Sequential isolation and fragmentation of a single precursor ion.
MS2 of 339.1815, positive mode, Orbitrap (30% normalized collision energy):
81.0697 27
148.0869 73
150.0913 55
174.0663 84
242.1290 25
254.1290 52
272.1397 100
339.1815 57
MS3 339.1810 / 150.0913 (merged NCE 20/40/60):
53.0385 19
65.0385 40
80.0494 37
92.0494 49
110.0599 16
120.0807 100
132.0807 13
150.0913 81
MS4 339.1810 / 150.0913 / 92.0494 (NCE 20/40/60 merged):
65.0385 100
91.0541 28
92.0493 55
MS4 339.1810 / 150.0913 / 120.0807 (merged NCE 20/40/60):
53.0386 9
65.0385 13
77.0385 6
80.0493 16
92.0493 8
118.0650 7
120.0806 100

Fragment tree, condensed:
C19H23N4O2+, minus C10H11N3O gives C9H12NO+, minus C3H6O gives C6H6N+
C19H23N4O2+, minus C10H11N3O gives C9H12NO+, minus CH2O gives C8H10N+
ADDUCT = [M+H]+
FORMULA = C19H22N4O2
NAME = N-(2-methyl-1H-benzimidazol-6-yl)-2-[4-(1H-pyrrol-1-yl)tetrahydro-2H-pyran-4-yl]acetamide
SMILES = Cc1nc2ccc(NC(=O)CC3(n4cccc4)CCOCC3)cc2[nH]1
